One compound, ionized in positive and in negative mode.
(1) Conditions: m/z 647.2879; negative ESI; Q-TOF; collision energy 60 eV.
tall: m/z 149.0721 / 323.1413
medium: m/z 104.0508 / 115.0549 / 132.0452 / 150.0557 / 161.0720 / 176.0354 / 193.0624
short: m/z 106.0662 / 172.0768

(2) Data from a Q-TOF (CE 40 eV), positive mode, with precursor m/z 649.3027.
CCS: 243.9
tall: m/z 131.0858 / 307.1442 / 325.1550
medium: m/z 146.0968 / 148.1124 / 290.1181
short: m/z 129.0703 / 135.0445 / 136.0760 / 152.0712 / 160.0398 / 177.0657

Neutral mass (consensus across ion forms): 324.1476 from 647.2879 as [2M-H]-; 324.1477 from 649.3027 as [2M+H]+
Q: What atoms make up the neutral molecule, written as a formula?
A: C19H20N2O3
Q: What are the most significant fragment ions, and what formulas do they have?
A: from the [2M+H]+ precursor, 325.1550 C19H21N2O3+, 307.1442 C19H19N2O2+, 148.1124 C10H14N+, 146.0968 C10H12N+, 131.0858 C10H11+
Q: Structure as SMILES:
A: O=C(NCc1cccc(C(=O)O)c1)NCC1CCc2ccccc21
Q: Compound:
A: 3-[({[(2,3-dihydro-1H-inden-1-yl)methyl]carbamoyl}amino)methyl]benzoic acid
